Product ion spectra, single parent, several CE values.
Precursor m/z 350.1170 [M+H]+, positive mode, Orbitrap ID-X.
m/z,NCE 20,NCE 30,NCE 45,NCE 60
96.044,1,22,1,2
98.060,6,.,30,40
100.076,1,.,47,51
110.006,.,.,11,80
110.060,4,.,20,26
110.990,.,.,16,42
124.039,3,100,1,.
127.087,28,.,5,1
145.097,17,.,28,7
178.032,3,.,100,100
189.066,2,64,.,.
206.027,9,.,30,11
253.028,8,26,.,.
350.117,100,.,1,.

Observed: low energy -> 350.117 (C16H20N3O4S+) base peak; high energy -> 178.032 (C9H8NOS+) base peak.
1. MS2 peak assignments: 206.027 C10H8NO2S+; 178.032 C9H8NOS+; 145.097 C6H13N2O2+; 127.087 C6H11N2O+; 124.039 C6H6NO2+; 110.060 C6H8NO+; 100.076 C5H10NO+; 98.060 C5H8NO+
2. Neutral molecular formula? C16H19N3O4S
3. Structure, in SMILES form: Cc1oc(-c2cccs2)nc1CC(=O)N1CCC(O)(C(N)=O)CC1
